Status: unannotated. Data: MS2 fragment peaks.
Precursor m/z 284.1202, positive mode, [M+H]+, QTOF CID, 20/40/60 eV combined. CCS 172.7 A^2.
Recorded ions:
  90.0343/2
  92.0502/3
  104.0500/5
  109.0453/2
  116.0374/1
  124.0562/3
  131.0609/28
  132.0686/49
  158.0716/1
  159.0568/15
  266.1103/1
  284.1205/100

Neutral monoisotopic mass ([M+H]+): 284.1202 - 1.0073 = 283.1129 Da
10 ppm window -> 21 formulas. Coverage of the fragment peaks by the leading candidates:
C13H15F2N3O2 -1.1 ppm, 100%
C14H19FNO2P -2.9 ppm, 100%
C16H14FN3O +2.9 ppm, 100%
C11H17N5O2S +9.3 ppm, 100%
The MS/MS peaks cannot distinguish C16H14FN3O from C13H15F2N3O2. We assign C16H14FN3O (+2.9 ppm error, RDBE 11).
Subformula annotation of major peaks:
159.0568 C9H7N2O+, loss of C7H8FN
132.0686 C8H8N2+, loss of C8H7FNO
131.0609 C8H7N2+, loss of C8H8FNO
104.0500 C7H6N+, loss of C9H9FN2O
Rough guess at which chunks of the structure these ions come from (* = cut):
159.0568 *C(=O)c1ccc2c(c1)ncn2C
132.0686 *c1ccc2c(c1)ncn2C
131.0609 *c1ccc2c(c1)ncn2C
104.0500 *Nc1cc(*)ccc1C
The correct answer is N-(5-fluoro-2-methylphenyl)-1-methyl-1H-1,3-benzodiazole-5-carboxamide, C16H14FN3O, SMILES Cc1ccc(F)cc1NC(=O)c1ccc2c(c1)ncn2C.
